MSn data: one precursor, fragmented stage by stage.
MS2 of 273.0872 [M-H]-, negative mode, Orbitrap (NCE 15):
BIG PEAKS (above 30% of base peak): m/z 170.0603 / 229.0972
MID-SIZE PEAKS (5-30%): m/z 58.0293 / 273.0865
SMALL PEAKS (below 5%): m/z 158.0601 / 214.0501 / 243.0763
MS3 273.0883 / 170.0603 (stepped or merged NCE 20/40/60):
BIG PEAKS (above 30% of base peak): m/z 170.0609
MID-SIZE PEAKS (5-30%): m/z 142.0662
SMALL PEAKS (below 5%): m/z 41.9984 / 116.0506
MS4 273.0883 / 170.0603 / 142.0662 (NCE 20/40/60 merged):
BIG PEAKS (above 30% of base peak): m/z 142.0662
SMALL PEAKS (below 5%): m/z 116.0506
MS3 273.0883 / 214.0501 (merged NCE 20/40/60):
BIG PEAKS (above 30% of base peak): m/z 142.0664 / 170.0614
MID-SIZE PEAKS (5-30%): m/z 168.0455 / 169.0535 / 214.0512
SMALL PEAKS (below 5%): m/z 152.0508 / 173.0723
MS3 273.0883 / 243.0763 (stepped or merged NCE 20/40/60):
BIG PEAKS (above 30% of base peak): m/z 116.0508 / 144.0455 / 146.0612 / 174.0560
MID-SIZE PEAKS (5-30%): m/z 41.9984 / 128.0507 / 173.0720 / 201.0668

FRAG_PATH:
C14H13N2O4-, minus C3H5NO3 gives C11H8NO-, minus CO gives C10H8N-
C14H13N2O4-, minus C2H5NO gives C12H8NO3-
C14H13N2O4-, minus CH2O gives C13H11N2O3-
{"formula": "C14H14N2O4", "smiles": "CC(=O)NC(Cc1cc(=O)[nH]c2ccccc12)C(=O)O"}
